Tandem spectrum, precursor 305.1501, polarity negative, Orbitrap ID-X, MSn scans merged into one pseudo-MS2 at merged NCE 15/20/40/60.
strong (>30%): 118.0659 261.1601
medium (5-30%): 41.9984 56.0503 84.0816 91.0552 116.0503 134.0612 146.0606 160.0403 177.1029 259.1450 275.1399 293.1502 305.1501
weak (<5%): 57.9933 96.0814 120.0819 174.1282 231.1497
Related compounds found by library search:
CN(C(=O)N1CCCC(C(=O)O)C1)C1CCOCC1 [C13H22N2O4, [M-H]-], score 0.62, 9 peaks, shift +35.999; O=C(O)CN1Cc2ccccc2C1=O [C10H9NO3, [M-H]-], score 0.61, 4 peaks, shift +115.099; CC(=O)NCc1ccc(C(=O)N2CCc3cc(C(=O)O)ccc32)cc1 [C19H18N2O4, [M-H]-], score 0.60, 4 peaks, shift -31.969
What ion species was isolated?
[M-H]-
Neutral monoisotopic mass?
306.1580
Possible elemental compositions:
C14H24F2N2OS (-1.2 ppm), C16H22N2O4 (-1.9 ppm), C11H22F4N2O3 (+2.4 ppm), C7H21F3N8S (+3.8 ppm), C15H25F2O2P (+4.4 ppm); 12 CHNOPSFCl formulas within 5 ppm
Which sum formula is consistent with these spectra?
C16H22N2O4
Assign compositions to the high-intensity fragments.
293.1502 C15H21N2O4-; 261.1601 C15H21N2O2-; 259.1450 C15H19N2O2-; 177.1029 C10H13N2O-; 118.0659 C8H8N-; 84.0816 C5H10N-; 56.0503 C3H6N-; 41.9984 CNO-
What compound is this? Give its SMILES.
Cc1cccc(C(NC(=O)N(C)C2CCOCC2)C(=O)O)c1
